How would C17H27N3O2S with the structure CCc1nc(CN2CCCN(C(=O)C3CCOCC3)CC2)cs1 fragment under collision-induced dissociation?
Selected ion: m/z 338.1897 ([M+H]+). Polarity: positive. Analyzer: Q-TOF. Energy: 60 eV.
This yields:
n	MZ	rel. int.	ion
1	126.038	100	C6H8NS+
2	70.995	97
3	85.065	7	C5H9O+
4	67.054	3	C5H7+
5	98.085	3	C5H10N2+
6	170.119	2	C9H16NO2+
7	182.117	2	C10H16NO2+
